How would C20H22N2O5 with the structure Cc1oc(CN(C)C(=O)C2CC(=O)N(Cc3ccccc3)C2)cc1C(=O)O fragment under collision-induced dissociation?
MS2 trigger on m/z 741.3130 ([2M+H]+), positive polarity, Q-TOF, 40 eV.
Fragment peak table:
353.1497/1.00
371.1608/0.58
233.1289/0.57
139.0397/0.31
245.1291/0.09
91.0544/0.08
155.0806/0.04
229.0856/0.04
185.0936/0.03
211.0747/0.02
CCS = 259.6
